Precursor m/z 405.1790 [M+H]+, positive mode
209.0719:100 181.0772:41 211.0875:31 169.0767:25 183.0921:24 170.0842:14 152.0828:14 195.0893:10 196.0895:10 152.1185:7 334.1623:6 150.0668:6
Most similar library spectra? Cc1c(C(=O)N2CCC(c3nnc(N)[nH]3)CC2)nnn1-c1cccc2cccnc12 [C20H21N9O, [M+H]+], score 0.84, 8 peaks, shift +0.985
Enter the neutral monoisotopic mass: 404.1709
MolecularFormula: C20H20N8O2
Top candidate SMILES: Cc1c(C(=O)N2CCCC(c3nc(=O)[nH][nH]3)C2)nnn1-c1cccc2cccnc12
Instrument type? Bruker timsTOF Pro 2
Energy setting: 40 eV
Collision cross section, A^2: 186.6
